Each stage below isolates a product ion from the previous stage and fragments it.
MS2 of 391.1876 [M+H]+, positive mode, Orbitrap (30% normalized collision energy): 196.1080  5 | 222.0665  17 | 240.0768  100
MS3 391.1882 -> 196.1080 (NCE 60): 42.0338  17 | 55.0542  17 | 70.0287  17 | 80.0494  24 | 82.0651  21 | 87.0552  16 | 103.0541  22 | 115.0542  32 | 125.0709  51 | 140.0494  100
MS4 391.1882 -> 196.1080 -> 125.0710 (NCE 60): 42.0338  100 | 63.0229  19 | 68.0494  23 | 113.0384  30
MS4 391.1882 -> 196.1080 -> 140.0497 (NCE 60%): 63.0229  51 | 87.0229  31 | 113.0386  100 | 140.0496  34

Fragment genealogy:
C21H23N6O2+ -(C12H9N3)-> C9H14N3O2+ -(C3H5NO)-> C6H9N2O+
What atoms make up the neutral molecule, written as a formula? C21H22N6O2
Connectivity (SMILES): N1(C2CCN(C(=O)c3cnn4c(-c5ccccc5)ccnc34)CC2)CCNC1=O
